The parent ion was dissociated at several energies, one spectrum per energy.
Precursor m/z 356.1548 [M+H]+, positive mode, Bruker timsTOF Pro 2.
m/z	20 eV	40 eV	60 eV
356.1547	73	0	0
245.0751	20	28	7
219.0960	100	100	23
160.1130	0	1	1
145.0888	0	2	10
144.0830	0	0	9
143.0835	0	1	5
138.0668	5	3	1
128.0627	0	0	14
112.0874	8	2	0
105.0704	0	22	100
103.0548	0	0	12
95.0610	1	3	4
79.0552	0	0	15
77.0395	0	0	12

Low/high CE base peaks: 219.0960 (C12H15N2S+) / 105.0704 (C8H9+).
FRAGMENTS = 245.0751 C13H13N2OS+; 219.0960 C12H15N2S+; 105.0704 C8H9+; 103.0548 C8H7+; 79.0552 C6H7+; 77.0395 C6H5+
FORMULA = C18H21N5OS
SMILES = Cc1ccc(Cc2sc(NC(=O)Nc3c(C)n[nH]c3C)nc2C)cc1
